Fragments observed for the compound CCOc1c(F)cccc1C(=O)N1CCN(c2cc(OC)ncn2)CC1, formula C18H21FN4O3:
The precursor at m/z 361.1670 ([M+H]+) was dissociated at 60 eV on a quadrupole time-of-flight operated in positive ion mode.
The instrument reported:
Ion m/z & RelativeIntensity \\
139.019 & 100.0 \\
138.067 & 88.7 \\
193.109 & 36.6 \\
136.051 & 25.0 \\
152.082 & 24.3 \\
83.030 & 22.2 \\
109.043 & 17.2 \\
195.124 & 16.6 \\
111.024 & 16.0 \\
111.057 & 11.2 \\
179.093 & 11.1 \\
139.061 & 10.3 \\
124.052 & 9.9 \\
79.030 & 8.1 \\
91.055 & 8.0 \\
149.040 & 8.0 \\
178.067 & 7.9 \\
208.077 & 6.4 \\
150.067 & 6.1 \\
126.067 & 5.2 \\
